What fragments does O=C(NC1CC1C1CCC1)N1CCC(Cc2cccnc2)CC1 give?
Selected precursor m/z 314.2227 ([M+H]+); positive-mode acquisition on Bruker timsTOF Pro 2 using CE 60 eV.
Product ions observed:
MZ:91.0545 | i:10 | id:C7H7+
MZ:92.0500 | i:100 | id:C6H6N+
MZ:93.0575 | i:31 | id:C6H7N+
MZ:106.0659 | i:27 | id:C7H8N+
MZ:117.0584 | i:46 | id:C8H7N+
MZ:118.0657 | i:43 | id:C8H8N+
MZ:130.0662 | i:53 | id:C9H8N+
MZ:132.0818 | i:49 | id:C9H10N+
MZ:144.0818 | i:28 | id:C10H10N+
MZ:146.0975 | i:64 | id:C10H12N+
